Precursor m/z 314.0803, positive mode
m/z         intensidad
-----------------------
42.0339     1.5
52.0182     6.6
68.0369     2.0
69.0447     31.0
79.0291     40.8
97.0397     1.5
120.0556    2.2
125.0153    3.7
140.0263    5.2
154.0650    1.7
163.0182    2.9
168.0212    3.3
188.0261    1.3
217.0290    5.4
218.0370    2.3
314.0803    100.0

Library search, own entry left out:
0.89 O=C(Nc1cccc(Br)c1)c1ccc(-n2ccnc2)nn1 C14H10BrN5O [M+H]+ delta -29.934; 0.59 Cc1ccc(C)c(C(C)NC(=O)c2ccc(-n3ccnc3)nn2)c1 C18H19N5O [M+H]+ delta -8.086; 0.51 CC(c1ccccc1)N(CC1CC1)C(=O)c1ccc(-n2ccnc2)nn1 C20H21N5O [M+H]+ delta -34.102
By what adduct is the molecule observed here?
[M+H]+
Formulas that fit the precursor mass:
C15H12ClN5O (0.0 ppm), C11H17ClFNO6 (+0.6 ppm), C9H13F2N3O7 (+2.8 ppm), C13H16FN3OS2 (+3.6 ppm); 29 CHNOPSFCl formulas within 5 ppm
Which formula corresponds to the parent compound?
C15H12ClN5O
Product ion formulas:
140.0263 C7H7ClN+; 125.0153 C7H6Cl+; 79.0291 C4H3N2+; 69.0447 C3H5N2+; 52.0182 C3H2N+
Best-matching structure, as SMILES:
C(=O)(Nc1cccc(Cl)c1C)c1ccc(-n2ccnc2)nn1
Instrument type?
Orbitrap ID-X, MSn scans merged into one pseudo-MS2
CE:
NCE 20/40/45/60 merged
